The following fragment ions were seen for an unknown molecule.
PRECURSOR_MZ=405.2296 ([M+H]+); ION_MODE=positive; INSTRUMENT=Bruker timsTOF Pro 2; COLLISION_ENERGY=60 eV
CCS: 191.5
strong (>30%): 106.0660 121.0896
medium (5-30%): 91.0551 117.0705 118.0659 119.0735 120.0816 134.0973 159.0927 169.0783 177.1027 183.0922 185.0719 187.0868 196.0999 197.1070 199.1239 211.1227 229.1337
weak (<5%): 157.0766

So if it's [M+H]+, the molecule itself is 405.2296 - 1.0073 = 404.2223 Da.
Entry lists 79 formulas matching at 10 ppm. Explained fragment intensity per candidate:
C17H28N10S +1.0 ppm, 100%
C24H28N4O2 +2.7 ppm, 100%
C19H29ClN8 +4.8 ppm, 100%
Peak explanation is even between C24H28N4O2 and C17H28N10S. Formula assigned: C24H28N4O2 (+2.7 ppm, RDBE 13).
Breaking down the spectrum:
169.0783 C11H9N2+, loss of C13H20N2O2
121.0896 C8H11N+, loss of C16H18N3O2
120.0816 C8H10N+, loss of C16H19N3O2
118.0659 C8H8N+, loss of C16H21N3O2
106.0660 C7H8N+, loss of C17H21N3O2
Likely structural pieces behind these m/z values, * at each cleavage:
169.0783 *C(*)c1ccnn1-c1ccccc1C
121.0896 *C(C)(C)c1ccncc1
120.0816 *C(C)(C)c1ccncc1
118.0659 *C(C)(C)c1ccncc1
The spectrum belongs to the C24H28N4O2 compound Cc1ccccc1-n1nccc1C1OCCC1C(=O)NCC(C)(C)c1ccncc1.
